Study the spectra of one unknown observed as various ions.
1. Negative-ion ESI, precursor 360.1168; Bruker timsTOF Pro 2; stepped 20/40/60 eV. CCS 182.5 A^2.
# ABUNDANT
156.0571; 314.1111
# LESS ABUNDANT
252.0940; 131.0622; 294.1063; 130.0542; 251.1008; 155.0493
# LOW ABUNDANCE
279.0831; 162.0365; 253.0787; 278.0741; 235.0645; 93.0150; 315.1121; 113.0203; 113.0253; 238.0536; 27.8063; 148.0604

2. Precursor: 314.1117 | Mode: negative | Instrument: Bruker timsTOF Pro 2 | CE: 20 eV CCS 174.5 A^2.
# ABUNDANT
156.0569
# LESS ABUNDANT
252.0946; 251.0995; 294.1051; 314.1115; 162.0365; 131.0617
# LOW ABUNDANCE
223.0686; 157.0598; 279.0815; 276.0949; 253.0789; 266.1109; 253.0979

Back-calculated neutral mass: 315.1186 from 360.1168 as [M+HCOO]-; 315.1190 from 314.1117 as [M-H]-.
What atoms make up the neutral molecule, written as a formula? C17H15F2N3O
Which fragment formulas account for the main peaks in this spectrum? from the [M-H]- precursor, 294.1051 C17H13FN3O-, 252.0946 C15H11FN3-, 162.0365 C9H5FNO-, 156.0569 C9H6N3-, 131.0617 C8H7N2-
What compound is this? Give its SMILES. Cc1c(C(=O)NC(C)c2ccc(F)cc2F)ccc2cncn12
